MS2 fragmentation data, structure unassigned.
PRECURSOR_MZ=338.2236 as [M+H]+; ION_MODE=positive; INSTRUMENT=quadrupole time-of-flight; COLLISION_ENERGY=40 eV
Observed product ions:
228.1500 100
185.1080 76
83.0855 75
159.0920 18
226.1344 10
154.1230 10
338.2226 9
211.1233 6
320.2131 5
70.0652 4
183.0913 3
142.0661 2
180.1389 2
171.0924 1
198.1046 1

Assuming [M+H]+, subtracting the adduct gives 338.2236 - 1.0073 = 337.2163 Da for the neutral.
Mass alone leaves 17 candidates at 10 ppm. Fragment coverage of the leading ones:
C21H27N3O +2.7 ppm, 100%
C11H25F2N9O +3.9 ppm, 94%
C14H24FN9 +7.3 ppm, 88%
The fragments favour C21H27N3O (+2.7 ppm; RDBE 10).
Formulas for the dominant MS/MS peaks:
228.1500 C14H18N3+, loss of C7H10O
226.1344 C14H16N3+, loss of C7H12O
185.1080 C12H13N2+, loss of C9H15NO
159.0920 C10H11N2+, loss of C11H17NO
83.0855 C6H11+, loss of C15H17N3O
Cleavage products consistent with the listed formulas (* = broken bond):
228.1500 *N1CCN(c2cc(C)c3ccccc3n2)CC1
226.1344 *N1CCN(c2cc(C)c3ccccc3n2)CC1
159.0920 *N(*)c1cc(C)c2ccccc2n1
83.0855 *C1CCCCC1
In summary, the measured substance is c12ccccc1c(C)cc(N1CCN(C(=O)C3CCCCC3)CC1)n2, of composition C21H27N3O.
